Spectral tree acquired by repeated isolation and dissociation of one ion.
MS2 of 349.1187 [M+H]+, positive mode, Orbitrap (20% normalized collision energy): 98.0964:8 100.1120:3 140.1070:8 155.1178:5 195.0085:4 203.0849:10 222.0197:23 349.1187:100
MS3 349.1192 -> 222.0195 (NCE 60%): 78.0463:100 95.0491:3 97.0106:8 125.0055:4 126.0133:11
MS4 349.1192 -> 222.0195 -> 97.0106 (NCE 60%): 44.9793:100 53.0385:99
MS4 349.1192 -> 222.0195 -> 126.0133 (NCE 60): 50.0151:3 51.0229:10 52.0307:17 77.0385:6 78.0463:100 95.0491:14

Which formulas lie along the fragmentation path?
C15H20F3N2O2S+ -(C7H13NO)-> C8H7F3NOS+
Question: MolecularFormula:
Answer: C15H19F3N2O2S
Question: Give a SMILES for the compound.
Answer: O=C(CN=S(=O)(c1ccccc1)C(F)(F)F)N1CCCCCC1
